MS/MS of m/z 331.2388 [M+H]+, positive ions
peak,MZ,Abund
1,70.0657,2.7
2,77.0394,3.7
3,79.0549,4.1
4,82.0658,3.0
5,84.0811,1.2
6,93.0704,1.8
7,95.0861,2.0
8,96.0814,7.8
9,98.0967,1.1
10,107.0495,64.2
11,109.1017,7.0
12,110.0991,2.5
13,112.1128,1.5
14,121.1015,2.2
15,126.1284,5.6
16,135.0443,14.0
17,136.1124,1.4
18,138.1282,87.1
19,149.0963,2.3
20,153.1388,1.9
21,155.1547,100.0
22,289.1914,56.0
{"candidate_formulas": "C13H30N8S (+0.3 ppm), C20H30N2O2 (+2.4 ppm), C17H34N2O2S (-7.8 ppm); 14 CHNOPSFCl formulas within 10 ppm", "formula": "C20H30N2O2", "neutral_losses": "C3H6 (propene) to 289.1914", "smiles": "CC(C)Oc1ccccc1CC(=O)N1CC2(CCNCC2)CC1C", "instrument": "Bruker timsTOF Pro 2", "collision_energy": "40 eV", "ccs": "183.9"}
